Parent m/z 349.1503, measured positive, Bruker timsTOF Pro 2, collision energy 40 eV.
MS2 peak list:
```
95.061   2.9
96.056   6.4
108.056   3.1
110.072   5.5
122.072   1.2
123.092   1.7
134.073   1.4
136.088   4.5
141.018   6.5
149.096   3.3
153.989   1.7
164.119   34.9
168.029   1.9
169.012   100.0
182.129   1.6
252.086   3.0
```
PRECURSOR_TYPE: [M+H]+
Suggest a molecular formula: C17H21FN4OS
Which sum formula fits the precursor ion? C17H22FN4OS+
Elucidated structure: CSc1cccc(F)c1C(=O)NC1CCCN(c2ccnn2C)C1
